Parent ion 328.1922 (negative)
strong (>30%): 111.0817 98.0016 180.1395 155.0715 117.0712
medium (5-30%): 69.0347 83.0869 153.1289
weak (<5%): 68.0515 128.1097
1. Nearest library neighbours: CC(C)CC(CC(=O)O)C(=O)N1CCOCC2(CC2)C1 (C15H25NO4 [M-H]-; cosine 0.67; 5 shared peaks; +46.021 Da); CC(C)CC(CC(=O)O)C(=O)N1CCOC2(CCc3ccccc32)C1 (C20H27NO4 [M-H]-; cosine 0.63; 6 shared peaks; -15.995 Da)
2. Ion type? [M-H]-
3. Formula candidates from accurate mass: C11H29FN5O3P (+0.8 ppm), C20H27NO3 (+1.2 ppm), C18H29F2NS (+1.8 ppm), C14H29F2NO5 (-5.8 ppm); 20 CHNOPSFCl formulas within 10 ppm
4. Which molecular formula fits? C20H27NO3
5. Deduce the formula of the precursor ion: C20H26NO3-
6. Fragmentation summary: 180.1395 C11H18NO-; 155.0715 C8H11O3-; 117.0712 C9H9-; 111.0817 C7H11O-; 83.0869 C6H11-; 69.0347 C4H5O-; 68.0515 C4H6N-
7. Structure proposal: CC(C)CC(CC(=O)O)C(=O)N1CC2CC(c3ccccc3)C2C1
8. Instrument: Bruker timsTOF Pro 2
9. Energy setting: 40 eV
10. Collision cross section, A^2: 184.7
